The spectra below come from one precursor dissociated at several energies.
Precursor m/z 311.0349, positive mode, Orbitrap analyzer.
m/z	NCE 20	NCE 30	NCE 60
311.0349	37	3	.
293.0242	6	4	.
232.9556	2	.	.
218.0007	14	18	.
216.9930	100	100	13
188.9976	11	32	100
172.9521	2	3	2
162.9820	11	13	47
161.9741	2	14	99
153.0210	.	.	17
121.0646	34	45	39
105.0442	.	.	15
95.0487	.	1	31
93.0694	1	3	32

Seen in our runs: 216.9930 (C8H7Cl2N2O+) tops the low-energy scan, 188.9976 (C7H7Cl2N2+) tops the high-energy scan.
{"adduct": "[M+H]+", "fragments": "216.9930 C8H7Cl2N2O+; 188.9976 C7H7Cl2N2+; 162.9820 C5H5Cl2N2+; 161.9741 C8HClNO+; 153.0210 C7H6ClN2+; 121.0646 C8H9O+; 95.0487 C6H7O+; 93.0694 C7H9+", "formula": "C14H12Cl2N2O2", "smiles": "Clc1cnc(NC(=O)C(C)Oc2ccccc2)c(Cl)c1"}
